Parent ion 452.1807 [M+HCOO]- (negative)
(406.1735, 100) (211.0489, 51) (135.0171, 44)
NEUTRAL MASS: 407.1821
CANDIDATE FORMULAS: C14H24F3N9S (-0.6 ppm), C21H24F3N3O2 (+1.1 ppm), C19H35ClNO2PS (+2.5 ppm); 106 CHNOPSFCl formulas within 10 ppm
FORMULA: C21H24F3N3O2
FRAGMENTS: 406.1735 C21H23F3N3O2-; 211.0489 C10H6F3N2-; 135.0171 C4H2F3N2-
GROUPS: amide, benzene ring, pyrazole, trifluoromethyl
NAME: N-{3-oxaspiro[5.5]undecan-9-yl}-3-[5-(trifluoromethyl)-1H-pyrazol-1-yl]benzamide
SMILES: O=C(NC1CCC2(CCOCC2)CC1)c1cccc(-n2nccc2C(F)(F)F)c1
INSTRUMENT: Bruker timsTOF Pro 2
COLLISION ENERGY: 40 eV
CCS: 211.4
